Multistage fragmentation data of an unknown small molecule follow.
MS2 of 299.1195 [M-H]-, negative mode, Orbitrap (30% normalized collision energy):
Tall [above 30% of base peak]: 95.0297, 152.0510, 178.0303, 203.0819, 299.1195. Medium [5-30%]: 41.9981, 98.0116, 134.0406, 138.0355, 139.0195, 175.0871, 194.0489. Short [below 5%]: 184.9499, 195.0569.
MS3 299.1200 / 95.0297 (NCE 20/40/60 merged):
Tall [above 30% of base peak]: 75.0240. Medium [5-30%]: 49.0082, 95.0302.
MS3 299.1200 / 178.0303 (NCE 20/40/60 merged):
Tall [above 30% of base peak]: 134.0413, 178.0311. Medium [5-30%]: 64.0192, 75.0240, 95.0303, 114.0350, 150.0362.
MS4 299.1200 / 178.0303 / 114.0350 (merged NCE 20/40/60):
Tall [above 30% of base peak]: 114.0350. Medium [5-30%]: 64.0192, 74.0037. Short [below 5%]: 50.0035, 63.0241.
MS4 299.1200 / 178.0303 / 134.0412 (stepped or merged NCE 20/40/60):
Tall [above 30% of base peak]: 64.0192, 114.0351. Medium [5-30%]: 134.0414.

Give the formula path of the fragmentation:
C17H16FN2O2-, minus C11H12N2O2 gives C6H4F-
- What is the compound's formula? C17H17FN2O2
- SMILES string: CC(NC(=O)CNC(=O)c1cccc(F)c1)c1ccccc1
